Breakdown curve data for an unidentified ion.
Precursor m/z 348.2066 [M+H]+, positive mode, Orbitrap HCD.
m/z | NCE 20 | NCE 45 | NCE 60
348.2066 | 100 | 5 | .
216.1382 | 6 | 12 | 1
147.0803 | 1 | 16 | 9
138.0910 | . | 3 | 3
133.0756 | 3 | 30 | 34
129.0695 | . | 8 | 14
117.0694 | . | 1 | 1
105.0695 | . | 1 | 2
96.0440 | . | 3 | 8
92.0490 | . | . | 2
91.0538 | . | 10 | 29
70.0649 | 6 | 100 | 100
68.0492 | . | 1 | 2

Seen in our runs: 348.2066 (C22H26N3O+) tops the low-energy scan, 70.0649 (C4H8N+) tops the high-energy scan.
Fragments: 216.1382 C14H18NO+; 147.0803 C10H11O+; 133.0756 C8H9N2+; 129.0695 C10H9+; 91.0538 C7H7+; 70.0649 C4H8N+
Formula: C22H25N3O
Smiles: Cc1nc2ccccc2n1C1CCN(C(=O)CCCc2ccccc2)C1
